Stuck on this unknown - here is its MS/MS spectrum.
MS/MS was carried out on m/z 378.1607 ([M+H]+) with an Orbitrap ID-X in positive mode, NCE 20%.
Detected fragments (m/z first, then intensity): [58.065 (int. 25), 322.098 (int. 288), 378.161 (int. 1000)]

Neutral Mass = 377.1540
Precursor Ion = C22H21FN3O2+
Fragments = 322.098 C18H13FN3O2+
Neutral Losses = C4H8 (butene) to 322.098
Formula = C22H20FN3O2
Rdbe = 14
Groups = benzene ring, pyridine, pyrimidine, aryl fluoride
Smiles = CC(C)Cn1c(-c2ccc(F)cc2)nc2c(c(=O)c3ccccc3n2C)c1=O
